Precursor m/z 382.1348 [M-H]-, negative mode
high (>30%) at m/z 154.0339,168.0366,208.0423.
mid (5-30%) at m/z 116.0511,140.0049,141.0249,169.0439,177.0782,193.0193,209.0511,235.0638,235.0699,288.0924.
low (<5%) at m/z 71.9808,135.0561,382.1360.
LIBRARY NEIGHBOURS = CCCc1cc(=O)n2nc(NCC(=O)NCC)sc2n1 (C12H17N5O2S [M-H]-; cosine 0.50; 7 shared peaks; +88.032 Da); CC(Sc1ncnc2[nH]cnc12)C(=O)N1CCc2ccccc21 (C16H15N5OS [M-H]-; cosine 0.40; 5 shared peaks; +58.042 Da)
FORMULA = C19H21N5O2S
SMILES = CCCc1cc(=O)n2nc(NC(C)C(=O)N3Cc4ccccc4C3)sc2n1
INSTRUMENT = Bruker timsTOF Pro 2
COLLISION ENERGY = 40 eV
CCS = 199.9
